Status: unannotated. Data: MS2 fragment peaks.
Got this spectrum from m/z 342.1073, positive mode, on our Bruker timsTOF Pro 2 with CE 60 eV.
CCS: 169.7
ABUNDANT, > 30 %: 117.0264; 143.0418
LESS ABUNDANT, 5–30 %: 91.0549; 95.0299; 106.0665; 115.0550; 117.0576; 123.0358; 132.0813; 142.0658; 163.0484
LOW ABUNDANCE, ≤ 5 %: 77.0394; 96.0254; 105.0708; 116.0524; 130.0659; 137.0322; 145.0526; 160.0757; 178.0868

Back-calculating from [M+H]+, 342.1073 - 1.0073 yields a neutral mass of 341.1000 Da.
At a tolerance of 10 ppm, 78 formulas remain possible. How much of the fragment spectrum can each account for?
C10H12FN9O4 +1.2 ppm, 100%
C8H14F3N9OS +1.8 ppm, 100%
C16H18F2NO3P +2.3 ppm, 100%
C15H14F3N3O3 +3.8 ppm, 100%
Explained-intensity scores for C15H14F3N3O3 and C10H12FN9O4 are indistinguishable; the molecular formula is C15H14F3N3O3 (+3.8 ppm, RDBE 9).
Main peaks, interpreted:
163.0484 C6H6F3N2+, loss of C9H9NO3
160.0757 C10H10NO+, loss of C5H5F3N2O2
145.0526 C9H7NO+, loss of C6H8F3N2O2
143.0418 C6H5F2N2+, loss of C9H10FNO3
137.0322 C4H4F3N2+, loss of C11H11NO3
132.0813 C9H10N+, loss of C6H5F3N2O3
123.0358 C6H4FN2+, loss of C9H11F2NO3
117.0576 C8H7N+, loss of C7H8F3N2O3
117.0264 C4H3F2N2+, loss of C11H12FNO3
Substructure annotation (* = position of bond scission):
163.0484 *C(C)n1ccc(C(F)(F)F)n1
160.0757 *Cc1cccc(NC(=O)C(*)C)c1
145.0526 *c1cccc(NC(=O)C(*)C)c1
137.0322 *n1ccc(C(F)(F)F)n1
Formula C15H14F3N3O3 - structure CC(C(=O)Nc1cccc(CC(=O)O)c1)n1ccc(C(F)(F)F)n1.
